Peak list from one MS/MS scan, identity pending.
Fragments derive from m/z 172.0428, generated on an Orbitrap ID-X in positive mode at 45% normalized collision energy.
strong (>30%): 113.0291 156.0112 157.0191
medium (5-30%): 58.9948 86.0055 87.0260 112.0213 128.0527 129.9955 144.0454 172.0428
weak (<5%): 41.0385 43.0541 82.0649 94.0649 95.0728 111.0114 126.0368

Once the [M+H]+ adduct is accounted for, M = 172.0428 - 1.0073 = 171.0355 Da.
Neutral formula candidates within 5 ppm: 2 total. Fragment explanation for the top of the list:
C7H9NO2S +0.7 ppm, 94%
C5H3F2N5 -0.7 ppm, 49%
m/z 113.0291 fits C7H9NO2S (as C5H7NS+) and rules out C5H3F2N5.
The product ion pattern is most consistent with C7H9NO2S (mass error +0.7 ppm, RDBE 4).
Fragments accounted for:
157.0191 C6H7NO2S+, loss of a methyl radical (CH3)
156.0112 C6H6NO2S+, loss of CH4
128.0527 C6H10NS+, loss of carbon dioxide (CO2)
113.0291 C5H7NS+, loss of C2H3O2
86.0055 C3H4NS+, loss of C4H6O2
The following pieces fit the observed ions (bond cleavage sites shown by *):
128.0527 *c1cnc(C(C)C)s1
86.0055 *c1cnc(*)s1
Everything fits CC(C)c1ncc(C(=O)O)s1, a C7H9NO2S molecule.
